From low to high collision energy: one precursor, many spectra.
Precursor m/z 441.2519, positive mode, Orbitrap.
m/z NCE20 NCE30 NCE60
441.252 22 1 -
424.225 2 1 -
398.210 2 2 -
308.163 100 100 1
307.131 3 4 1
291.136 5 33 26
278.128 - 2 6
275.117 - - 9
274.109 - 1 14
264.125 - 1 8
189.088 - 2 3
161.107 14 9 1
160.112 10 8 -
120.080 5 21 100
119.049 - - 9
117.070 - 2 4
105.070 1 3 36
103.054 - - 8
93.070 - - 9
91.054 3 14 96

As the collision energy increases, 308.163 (C16H18N7+) gives way to 120.080 (C8H10N+) as the dominant ion.
Question: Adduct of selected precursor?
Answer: [M+H]+
Question: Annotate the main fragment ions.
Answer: 308.163 C16H18N7+; 291.136 C16H15N6+; 274.109 C16H12N5+; 161.107 C10H13N2+; 120.080 C8H10N+; 105.070 C8H9+; 91.054 C7H7+
Question: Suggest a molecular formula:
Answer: C25H28N8
Question: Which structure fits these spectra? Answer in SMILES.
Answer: NCc1cccc(CNc2ncnc3c(N4CCN(Cc5ccccc5)CC4)ncnc23)c1
